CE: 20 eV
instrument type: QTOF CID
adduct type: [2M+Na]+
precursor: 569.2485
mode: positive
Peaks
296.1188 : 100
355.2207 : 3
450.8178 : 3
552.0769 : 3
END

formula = C12H17F2N3O2
